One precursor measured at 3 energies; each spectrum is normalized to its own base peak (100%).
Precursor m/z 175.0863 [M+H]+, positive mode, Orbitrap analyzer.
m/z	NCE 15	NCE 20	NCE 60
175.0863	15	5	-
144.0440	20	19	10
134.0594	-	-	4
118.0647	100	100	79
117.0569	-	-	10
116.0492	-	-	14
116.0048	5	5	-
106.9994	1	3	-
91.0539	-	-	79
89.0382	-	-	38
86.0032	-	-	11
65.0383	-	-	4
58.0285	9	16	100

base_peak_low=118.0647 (C8H8N+); base_peak_high=58.0285 (C2H4NO+)
Peak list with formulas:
144.0440 C9H6NO+, 118.0647 C8H8N+, 116.0492 C8H6N+, 58.0285 C2H4NO+
Formula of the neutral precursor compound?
C10H10N2O
To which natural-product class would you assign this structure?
Alkaloids > Tryptophan alkaloids
Which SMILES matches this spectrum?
CNC(=O)c1cc2ccccc2[nH]1
Identify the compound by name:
N-methyl-1H-indole-2-carboxamide
